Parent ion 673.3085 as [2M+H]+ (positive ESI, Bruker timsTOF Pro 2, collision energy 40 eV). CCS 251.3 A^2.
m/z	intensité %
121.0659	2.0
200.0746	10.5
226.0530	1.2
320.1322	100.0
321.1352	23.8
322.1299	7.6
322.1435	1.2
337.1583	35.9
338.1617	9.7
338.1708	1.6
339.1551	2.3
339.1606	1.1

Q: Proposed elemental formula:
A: C17H24N2O3S
Q: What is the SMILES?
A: CS(=O)(=O)c1ccccc1CCNC(=O)C1CC2CC(N)C2C1
